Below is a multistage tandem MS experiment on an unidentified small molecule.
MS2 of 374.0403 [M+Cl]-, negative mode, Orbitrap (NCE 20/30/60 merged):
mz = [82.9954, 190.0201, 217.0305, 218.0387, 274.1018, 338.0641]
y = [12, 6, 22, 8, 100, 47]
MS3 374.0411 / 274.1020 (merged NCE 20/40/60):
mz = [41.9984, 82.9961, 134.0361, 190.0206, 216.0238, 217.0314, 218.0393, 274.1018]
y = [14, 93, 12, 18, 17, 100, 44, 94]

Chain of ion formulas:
C14H17ClN3O3S2-, minus ClHO2S gives C14H16N3OS-
1. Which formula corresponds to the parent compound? C14H17N3O3S2
2. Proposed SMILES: O=S1(=O)Cc2nn(C(C)(C)C)c(NC(=O)c3cccs3)c2C1
